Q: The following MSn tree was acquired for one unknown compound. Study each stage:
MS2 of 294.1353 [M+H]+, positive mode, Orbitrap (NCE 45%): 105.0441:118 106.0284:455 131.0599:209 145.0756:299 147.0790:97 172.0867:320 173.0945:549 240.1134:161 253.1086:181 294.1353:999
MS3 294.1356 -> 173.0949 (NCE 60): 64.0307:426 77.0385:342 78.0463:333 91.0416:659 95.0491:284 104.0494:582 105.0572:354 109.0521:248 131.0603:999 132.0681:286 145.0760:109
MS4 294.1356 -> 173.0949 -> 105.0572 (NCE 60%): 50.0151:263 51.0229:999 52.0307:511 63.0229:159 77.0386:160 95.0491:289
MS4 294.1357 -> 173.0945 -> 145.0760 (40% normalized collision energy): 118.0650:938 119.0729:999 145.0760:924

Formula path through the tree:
C16H16N5O+ -(C6H5N2O)-> C10H11N3+ -(CH2N)-> C9H9N2+
FORMULA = C16H15N5O
SMILES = Cc1nccn1-c1ccc(CNC(=O)c2cccnc2)cn1
